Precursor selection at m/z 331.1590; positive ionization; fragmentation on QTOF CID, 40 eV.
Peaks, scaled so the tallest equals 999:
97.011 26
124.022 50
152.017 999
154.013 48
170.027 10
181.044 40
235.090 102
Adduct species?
[M+H]+
Computed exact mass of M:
330.1514
To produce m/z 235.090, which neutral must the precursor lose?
C5H8N2
Deduce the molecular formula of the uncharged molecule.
C17H22N4OS
Calc. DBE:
9
Functional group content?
amide; piperidine; pyrazole; thiazole
Library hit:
1-(2-cyclopropyl-1,3-thiazole-4-carbonyl)-3-(3,5-dimethyl-1H-pyrazol-1-yl)piperidine
Can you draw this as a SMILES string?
Cc1cc(C)n(C2CCCN(C(=O)c3csc(C4CC4)n3)C2)n1
